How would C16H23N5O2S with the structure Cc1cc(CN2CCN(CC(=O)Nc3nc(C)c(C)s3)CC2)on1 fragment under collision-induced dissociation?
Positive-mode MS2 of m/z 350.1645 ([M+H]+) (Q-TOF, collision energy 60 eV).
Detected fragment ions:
abundant (>30%): 96.0444 [C5H6NO+]; 98.0840 [C5H10N2+]; 111.0921 [C6H11N2+]
less abundant (5-30%): 70.0649 [C4H8N+]; 82.0648 [C5H8N+]; 83.0603 [C4H7N2+]; 97.0762 [C5H9N2+]; 151.0870 [C8H11N2O+]
